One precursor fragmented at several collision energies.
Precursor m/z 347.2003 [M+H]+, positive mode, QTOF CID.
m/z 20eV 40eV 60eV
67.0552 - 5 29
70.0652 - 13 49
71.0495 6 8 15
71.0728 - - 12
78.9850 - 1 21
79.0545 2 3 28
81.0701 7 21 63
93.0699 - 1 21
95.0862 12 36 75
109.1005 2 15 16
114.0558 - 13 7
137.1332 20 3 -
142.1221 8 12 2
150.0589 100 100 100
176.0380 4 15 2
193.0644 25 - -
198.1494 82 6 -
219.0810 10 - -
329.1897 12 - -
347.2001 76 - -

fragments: 329.1897 C16H29N2O3S+; 198.1494 C11H20NO2+; 193.0644 C6H13N2O3S+; 176.0380 C6H10NO3S+; 150.0589 C5H12NO2S+; 142.1221 C8H16NO+; 137.1332 C10H17+; 114.0558 C5H8NO2+
formula: C16H30N2O4S
smiles: CCC(CC)C1CC(NC(=O)N2CCS(=O)(=O)CC2C)CCO1
